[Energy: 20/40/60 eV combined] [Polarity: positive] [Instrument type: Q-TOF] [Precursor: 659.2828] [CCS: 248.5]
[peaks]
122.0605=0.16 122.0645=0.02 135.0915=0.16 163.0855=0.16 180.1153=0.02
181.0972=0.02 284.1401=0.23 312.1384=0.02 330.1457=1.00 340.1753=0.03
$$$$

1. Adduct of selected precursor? [2M+H]+
2. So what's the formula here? C17H19N3O4
3. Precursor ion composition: C34H39N6O8+
4. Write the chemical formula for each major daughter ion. 330.1457 C17H20N3O4+; 284.1401 C16H18N3O2+; 122.0605 C7H8NO+
5. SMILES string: O=C(O)C1c2ccoc2CCN1C(=O)Cc1n[nH]c2c1CCCC2
6. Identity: 5-[2-(4,5,6,7-tetrahydro-1H-indazol-3-yl)acetyl]-4H,5H,6H,7H-furo[3,2-c]pyridine-4-carboxylic acid
